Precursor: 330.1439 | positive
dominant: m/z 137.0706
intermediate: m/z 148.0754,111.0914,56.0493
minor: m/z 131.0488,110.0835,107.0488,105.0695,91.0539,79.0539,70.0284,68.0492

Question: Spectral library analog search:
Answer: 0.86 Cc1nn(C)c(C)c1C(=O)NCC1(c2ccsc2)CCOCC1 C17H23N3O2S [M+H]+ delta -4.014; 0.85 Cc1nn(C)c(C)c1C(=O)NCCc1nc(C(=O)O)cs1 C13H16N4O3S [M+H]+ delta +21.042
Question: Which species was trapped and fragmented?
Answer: [M+H]+
Question: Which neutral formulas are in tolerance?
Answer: C15H21F2N3OS (-2.2 ppm), C8H18F3N9S (+2.5 ppm), C17H19N3O4 (-2.8 ppm); 22 CHNOPSFCl formulas within 5 ppm
Question: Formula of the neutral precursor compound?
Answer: C17H19N3O4
Question: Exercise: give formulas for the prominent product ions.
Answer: 148.0754 C9H10NO+, 137.0706 C7H9N2O+, 131.0488 C9H7O+, 111.0914 C6H11N2+, 110.0835 C6H10N2+, 105.0695 C8H9+, 79.0539 C6H7+, 56.0493 C3H6N+
Question: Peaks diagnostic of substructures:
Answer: 91.0539 = benzyl/tropylium
Question: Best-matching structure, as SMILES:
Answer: OC(=O)C1c2ccccc2OCCN1C(=O)c1c(C)nn(C)c1C
Question: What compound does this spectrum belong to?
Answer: 4-(1,3,5-trimethyl-1H-pyrazole-4-carbonyl)-2,3,4,5-tetrahydro-1,4-benzoxazepine-5-carboxylic acid
Question: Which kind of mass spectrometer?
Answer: Orbitrap ID-X
Question: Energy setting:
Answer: 60% (normalized)
